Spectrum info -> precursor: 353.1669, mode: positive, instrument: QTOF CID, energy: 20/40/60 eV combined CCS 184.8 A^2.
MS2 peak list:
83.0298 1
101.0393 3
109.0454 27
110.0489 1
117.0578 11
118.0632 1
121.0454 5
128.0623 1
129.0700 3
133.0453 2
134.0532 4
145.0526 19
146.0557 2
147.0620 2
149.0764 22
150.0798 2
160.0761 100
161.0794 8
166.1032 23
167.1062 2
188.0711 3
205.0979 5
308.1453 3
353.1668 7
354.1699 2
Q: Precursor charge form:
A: [M+H]+
Q: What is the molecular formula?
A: C21H21FN2O2
Q: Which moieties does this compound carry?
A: amide; methoxy; benzene ring; indole; aryl fluoride
Q: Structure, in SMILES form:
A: COc1ccc2[nH]cc(CC(=O)NCC3(c4ccccc4F)CC3)c2c1
